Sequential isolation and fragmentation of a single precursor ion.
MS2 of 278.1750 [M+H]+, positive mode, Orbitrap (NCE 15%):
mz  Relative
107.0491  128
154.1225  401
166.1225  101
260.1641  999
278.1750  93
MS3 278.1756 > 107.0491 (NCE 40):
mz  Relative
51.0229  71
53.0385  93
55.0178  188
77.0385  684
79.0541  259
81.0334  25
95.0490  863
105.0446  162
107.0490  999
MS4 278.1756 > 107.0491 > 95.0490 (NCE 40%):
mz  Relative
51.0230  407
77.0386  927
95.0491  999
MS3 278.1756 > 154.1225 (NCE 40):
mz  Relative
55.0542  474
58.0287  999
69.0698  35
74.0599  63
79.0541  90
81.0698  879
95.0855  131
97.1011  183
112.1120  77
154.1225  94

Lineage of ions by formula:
C16H24NO3+ -(C9H17NO2)-> C7H7O+ -(C)-> C6H7O+
C16H24NO3+ -(C7H8O2)-> C9H16NO+
formula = C16H23NO3
smiles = CN(Cc1ccc(O)cc1)C(=O)CC1(O)CCCCC1
